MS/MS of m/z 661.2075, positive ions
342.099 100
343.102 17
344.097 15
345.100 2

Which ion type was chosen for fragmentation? [2M+Na]+. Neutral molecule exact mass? 319.1088. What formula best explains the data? C16H18ClN3O2. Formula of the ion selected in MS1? C32H36Cl2N6NaO4+. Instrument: Bruker timsTOF Pro 2. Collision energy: 40 eV. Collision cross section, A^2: 250.0.
